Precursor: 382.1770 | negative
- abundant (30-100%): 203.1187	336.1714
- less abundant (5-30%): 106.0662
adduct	[M+HCOO]-
neutral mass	337.1790
formula	C20H23N3O2
fragments	336.1714 C20H22N3O2-; 203.1187 C12H15N2O-; 106.0662 C7H8N-
groups	amide; urea; benzene ring
smiles	c1(NC(=O)Nc2cccc(C)c2)ccc2c(c1)N(C(=O)CC)CCC2
instrument	Orbitrap ID-X
collision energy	NCE 20%
